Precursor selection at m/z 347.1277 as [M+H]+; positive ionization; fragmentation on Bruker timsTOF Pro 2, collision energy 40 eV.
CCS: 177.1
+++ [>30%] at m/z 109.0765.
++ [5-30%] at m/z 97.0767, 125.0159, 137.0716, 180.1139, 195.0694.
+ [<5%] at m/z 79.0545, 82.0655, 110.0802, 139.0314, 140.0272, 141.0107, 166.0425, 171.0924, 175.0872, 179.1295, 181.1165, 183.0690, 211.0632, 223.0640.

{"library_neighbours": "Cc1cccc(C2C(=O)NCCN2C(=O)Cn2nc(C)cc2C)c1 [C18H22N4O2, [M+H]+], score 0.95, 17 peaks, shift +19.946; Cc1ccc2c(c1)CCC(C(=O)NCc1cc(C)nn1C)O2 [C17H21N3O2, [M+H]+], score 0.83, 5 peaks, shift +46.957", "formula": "C17H19ClN4O2", "fragments": "195.0694 C10H12ClN2+; 180.1139 C9H14N3O+; 125.0159 C7H6Cl+; 109.0765 C6H9N2+; 97.0767 C5H9N2+", "smiles": "Cc1cc(C)n(CC(=O)N2CCNC(=O)C2c2ccccc2Cl)n1"}
